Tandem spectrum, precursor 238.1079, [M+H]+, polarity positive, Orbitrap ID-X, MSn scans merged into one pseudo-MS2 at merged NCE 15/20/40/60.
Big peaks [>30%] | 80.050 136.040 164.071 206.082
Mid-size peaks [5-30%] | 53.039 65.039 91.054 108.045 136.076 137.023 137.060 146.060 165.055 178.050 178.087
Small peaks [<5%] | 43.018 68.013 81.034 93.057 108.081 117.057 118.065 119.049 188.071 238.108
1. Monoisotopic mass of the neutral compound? 237.1001
2. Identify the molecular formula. C12H15NO4
3. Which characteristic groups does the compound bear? ester; amide; methoxy; benzene ring
4. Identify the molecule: Ethopabate
5. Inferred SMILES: CCOc1cc(NC(C)=O)ccc1C(=O)OC
